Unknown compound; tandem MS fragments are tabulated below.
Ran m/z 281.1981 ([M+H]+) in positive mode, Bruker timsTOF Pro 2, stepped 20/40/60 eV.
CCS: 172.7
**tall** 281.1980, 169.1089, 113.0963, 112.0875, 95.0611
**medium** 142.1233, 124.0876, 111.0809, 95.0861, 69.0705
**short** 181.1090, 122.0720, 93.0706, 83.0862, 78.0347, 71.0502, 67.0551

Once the [M+H]+ adduct is accounted for, M = 281.1981 - 1.0073 = 280.1908 Da.
For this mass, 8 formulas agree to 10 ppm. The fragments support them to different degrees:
C11H25FN4O3 -0.9 ppm, 41%
C12H29N2O3P -2.7 ppm, 77%
C14H24N4O2 +3.2 ppm, 100%
C9H22F2N8 -9.7 ppm, 59%
Most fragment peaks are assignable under C14H24N4O2, so it is kept (+3.2 ppm, RDBE 5).
MS2 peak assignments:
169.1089 C7H13N4O+, loss of C7H12O
142.1233 C8H16NO+, loss of C6H9N3O
124.0876 C6H10N3+, loss of C8H15NO2
113.0963 C7H13O+, loss of C7H12N4O
112.0875 C5H10N3+, loss of C9H15NO2
95.0861 C7H11+, loss of C7H14N4O2
95.0611 C5H7N2+, loss of C9H18N2O2
The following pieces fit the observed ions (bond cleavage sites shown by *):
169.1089 *NCC(=O)Nc1c(C)n[nH]c1C
142.1233 *CNC(C)C1CCOCC1
113.0963 *C(C)C1CCOCC1
112.0875 *Nc1c(C)n[nH]c1C
Result: N-(3,5-dimethyl-1H-pyrazol-4-yl)-2-{[1-(oxan-4-yl)ethyl]amino}acetamide | C14H24N4O2 | Cc1n[nH]c(C)c1NC(=O)CNC(C)C1CCOCC1
Isomeric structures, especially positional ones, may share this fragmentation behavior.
